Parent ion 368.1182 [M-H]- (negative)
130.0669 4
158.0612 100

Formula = C18H19N5O2S
Precursor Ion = C18H18N5O2S-
Rdbe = 12
Smiles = Cc1ccc(-n2ccc(=O)c(C(=O)Nc3nnc(CC(C)C)s3)n2)cc1
Instrument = Bruker timsTOF Pro 2
Collision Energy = 40 eV
Ccs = 285.5
